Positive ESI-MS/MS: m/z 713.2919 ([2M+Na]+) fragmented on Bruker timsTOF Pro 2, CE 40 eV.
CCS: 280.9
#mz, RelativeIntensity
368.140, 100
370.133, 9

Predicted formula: C18H23N3O2S
What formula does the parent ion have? C36H46N6NaO4S2+
